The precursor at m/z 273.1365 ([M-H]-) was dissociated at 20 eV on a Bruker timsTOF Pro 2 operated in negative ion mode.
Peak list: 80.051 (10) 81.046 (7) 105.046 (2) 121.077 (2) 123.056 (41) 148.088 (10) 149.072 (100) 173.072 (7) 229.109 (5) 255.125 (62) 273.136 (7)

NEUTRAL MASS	274.1430
PRECURSOR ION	C14H17N4O2-
FRAGMENTS	255.125 C14H15N4O-, 229.109 C12H13N4O-, 173.072 C10H9N2O-, 149.072 C8H9N2O-, 148.088 C8H10N3-, 123.056 C6H7N2O-, 81.046 C4H5N2-, 80.051 C5H6N-
NEUTRAL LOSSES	H2O (water) to 255.125
FORMULA	C14H18N4O2
RDBE	8
GROUPS	amide; alcohol; pyrazole
SMILES	Cc1cnn(C2C(O)CC2NC(=O)c2[nH]ccc2C)c1
NAME	N-[(1S,2R,3R)-3-hydroxy-2-(4-methyl-1H-pyrazol-1-yl)cyclobutyl]-3-methyl-1H-pyrrole-2-carboxamide
